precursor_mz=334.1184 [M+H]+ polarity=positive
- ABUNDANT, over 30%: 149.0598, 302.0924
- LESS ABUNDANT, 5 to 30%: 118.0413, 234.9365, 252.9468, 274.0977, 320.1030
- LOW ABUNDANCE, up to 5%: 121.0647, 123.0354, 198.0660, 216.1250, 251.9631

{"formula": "C19H15N3O3", "fragments": "320.1030 C18H14N3O3+; 302.0924 C18H12N3O2+; 274.0977 C17H12N3O+; 149.0598 C9H9O2+; 118.0413 C8H6O+", "smiles": "COC(=O)c1ccc(Cn2c(-c3nnco3)cc3ccccc32)cc1", "instrument": "Orbitrap ID-X", "collision_energy": "NCE 30%"}
